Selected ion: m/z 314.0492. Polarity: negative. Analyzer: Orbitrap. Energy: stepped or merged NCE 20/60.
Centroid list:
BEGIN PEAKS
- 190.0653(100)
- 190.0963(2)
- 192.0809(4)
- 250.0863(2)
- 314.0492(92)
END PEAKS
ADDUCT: [M-H]-
FORMULA: C16H13NO4S
SMILES: COC(=O)C1=C(c2ccccc2)c2ccccc2S(=O)(=O)N1
